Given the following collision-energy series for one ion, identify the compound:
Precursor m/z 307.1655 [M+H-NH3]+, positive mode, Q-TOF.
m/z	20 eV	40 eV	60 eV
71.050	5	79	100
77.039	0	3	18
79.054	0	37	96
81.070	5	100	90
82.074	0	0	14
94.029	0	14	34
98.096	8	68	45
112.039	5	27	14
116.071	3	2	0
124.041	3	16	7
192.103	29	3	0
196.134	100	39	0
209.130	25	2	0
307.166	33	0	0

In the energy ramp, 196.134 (C11H18NO2+) starts as the base peak and 71.050 (C4H7O+) ends as it.
{"fragments": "209.130 C11H17N2O2+, 196.134 C11H18NO2+, 192.103 C11H14NO2+, 124.041 C6H6NO2+, 112.039 C5H6NO2+, 98.096 C6H12N+, 94.029 C5H4NO+, 81.070 C6H9+", "formula": "C16H25N3O4", "smiles": "NC(=O)C1CC1C(=O)NCCC1(CNC(=O)C2CCCO2)CC1"}
